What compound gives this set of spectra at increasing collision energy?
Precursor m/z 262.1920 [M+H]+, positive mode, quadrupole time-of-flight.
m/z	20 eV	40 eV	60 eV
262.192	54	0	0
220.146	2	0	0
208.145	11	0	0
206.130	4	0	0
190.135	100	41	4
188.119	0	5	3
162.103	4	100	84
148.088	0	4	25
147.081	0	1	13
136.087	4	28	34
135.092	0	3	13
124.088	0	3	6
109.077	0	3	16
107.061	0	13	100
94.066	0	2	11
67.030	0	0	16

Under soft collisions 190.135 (C11H16N3+) leads; under hard collisions 107.061 (C6H7N2+) leads.
Fragments	208.145 C11H18N3O+; 190.135 C11H16N3+; 162.103 C9H12N3+; 148.088 C8H10N3+; 136.087 C7H10N3+; 135.092 C8H11N2+; 109.077 C6H9N2+; 107.061 C6H7N2+
Formula	C15H23N3O
Smiles	Cc1cc(C)nc(N2CCCC(OCC3CC3)C2)n1
Name	2-[3-(cyclopropylmethoxy)piperidin-1-yl]-4,6-dimethylpyrimidine
